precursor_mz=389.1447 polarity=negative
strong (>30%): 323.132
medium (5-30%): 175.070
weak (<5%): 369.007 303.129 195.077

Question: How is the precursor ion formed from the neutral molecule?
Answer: [M+HCOO]-
Question: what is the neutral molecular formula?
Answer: C15H19F3N4O2
Question: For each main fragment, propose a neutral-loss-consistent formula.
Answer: 323.132 C15H17F2N4O2-
Question: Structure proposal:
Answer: CC(NC(=O)N1CCN(C(=O)CC(F)(F)F)CC1)c1ccccn1
Question: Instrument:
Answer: Bruker timsTOF Pro 2
Question: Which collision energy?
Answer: 20 eV
Question: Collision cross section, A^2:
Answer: 200.6
